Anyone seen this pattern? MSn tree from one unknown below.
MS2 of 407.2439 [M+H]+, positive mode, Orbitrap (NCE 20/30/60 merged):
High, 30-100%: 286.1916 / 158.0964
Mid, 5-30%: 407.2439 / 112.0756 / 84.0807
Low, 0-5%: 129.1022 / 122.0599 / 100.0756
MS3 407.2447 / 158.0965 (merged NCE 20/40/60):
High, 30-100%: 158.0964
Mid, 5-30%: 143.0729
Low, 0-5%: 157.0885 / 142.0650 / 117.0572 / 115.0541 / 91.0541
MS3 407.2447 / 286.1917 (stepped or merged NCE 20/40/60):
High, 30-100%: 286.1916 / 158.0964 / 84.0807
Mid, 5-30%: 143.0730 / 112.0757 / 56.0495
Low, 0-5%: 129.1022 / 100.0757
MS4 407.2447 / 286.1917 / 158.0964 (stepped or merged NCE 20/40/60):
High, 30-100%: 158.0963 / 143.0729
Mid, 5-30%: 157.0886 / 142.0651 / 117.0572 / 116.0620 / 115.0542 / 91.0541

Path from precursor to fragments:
C24H31N4O2+, minus C13H19N3O2 gives C11H12N+
C24H31N4O2+, minus C7H7NO gives C17H24N3O+, minus C6H12N2O gives C11H12N+
{"formula": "C24H30N4O2", "smiles": "Cc1ccc2[nH]cc(CCNC(=O)C3CCCN(C(=O)c4[nH]c(C)cc4C)C3)c2c1", "name": "1-(3,5-DIMETHYL-1H-PYRROLE-2-CARBONYL)-N-[2-(5-METHYL-1H-INDOL-3-YL)ETHYL]PIPERIDINE-3-CARBOXAMIDE"}
